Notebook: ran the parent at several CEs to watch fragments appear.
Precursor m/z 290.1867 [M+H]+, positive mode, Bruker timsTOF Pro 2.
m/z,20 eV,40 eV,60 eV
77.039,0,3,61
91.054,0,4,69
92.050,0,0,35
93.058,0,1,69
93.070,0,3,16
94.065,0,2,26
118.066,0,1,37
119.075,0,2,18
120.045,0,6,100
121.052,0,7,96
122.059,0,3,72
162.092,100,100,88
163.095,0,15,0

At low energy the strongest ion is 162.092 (C10H12NO+), but at high energy 120.045 (C7H6NO+) outgrows it.
1. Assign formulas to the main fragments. 162.092 C10H12NO+; 122.059 C7H8NO+; 121.052 C7H7NO+; 120.045 C7H6NO+; 119.075 C8H9N+; 118.066 C8H8N+; 94.065 C6H8N+; 93.058 C6H7N+
2. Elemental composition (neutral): C16H23N3O2
3. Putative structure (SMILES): Cc1cc(C(=O)N2CCC(CC(N)=O)C2)c(C)n1C1CC1
4. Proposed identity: 2-[1-(1-cyclopropyl-2,5-dimethyl-1H-pyrrole-3-carbonyl)pyrrolidin-3-yl]acetamide
